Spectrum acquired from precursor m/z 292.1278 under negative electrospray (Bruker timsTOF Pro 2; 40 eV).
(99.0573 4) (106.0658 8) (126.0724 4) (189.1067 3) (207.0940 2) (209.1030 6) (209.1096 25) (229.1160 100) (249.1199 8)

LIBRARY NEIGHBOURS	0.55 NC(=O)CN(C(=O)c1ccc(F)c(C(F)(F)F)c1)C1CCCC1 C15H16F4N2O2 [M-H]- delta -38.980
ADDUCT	[M-H]-
CANDIDATE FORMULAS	C12H18F3N3O2 (-0.1 ppm), C15H17F2N3O (+3.8 ppm), C8H20N7O3P (-4.9 ppm), C9H19N5O6 (+5.3 ppm); 21 CHNOPSFCl formulas within 10 ppm
FORMULA	C12H18F3N3O2
SMILES	NC(=O)NC1(C(=O)NC2CCC(C(F)(F)F)CC2)CC1
